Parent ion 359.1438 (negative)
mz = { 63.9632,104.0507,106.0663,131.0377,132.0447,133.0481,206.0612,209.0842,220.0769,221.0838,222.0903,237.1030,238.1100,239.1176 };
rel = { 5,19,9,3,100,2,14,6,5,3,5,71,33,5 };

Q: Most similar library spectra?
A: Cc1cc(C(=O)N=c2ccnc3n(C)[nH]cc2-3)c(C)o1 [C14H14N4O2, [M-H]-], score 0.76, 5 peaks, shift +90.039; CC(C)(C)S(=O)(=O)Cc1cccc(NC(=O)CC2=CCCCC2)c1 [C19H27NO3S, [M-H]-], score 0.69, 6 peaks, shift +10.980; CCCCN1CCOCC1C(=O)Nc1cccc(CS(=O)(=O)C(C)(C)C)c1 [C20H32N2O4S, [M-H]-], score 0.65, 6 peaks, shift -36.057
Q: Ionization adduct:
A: [M-H]-
Q: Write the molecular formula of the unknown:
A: C19H24N2O3S
Q: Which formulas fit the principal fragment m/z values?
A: 239.1176 C15H15N2O-; 237.1030 C15H13N2O-; 222.0903 C15H12NO-; 209.0842 C14H11NO-; 206.0612 C14H8NO-; 132.0447 C8H6NO-; 106.0663 C7H8N-; 104.0507 C7H6N-
Q: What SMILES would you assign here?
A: CC(C)(C)S(=O)(=O)Cc1cccc(NC(=O)c2cccc(CN)c2)c1
Q: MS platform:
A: Bruker timsTOF Pro 2
Q: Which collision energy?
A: 60 eV
Q: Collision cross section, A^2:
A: 193.5
